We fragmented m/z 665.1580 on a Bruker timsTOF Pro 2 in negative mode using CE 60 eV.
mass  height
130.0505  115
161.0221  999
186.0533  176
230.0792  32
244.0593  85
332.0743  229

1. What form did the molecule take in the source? [2M-H]-
2. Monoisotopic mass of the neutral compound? 333.0824
3. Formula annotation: C14H14F3NO5
4. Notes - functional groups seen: carboxylic acid, amide, benzene ring, morpholine, trifluoromethyl
5. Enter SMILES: O=C(O)C1CN(C(=O)COc2ccc(C(F)(F)F)cc2)CCO1
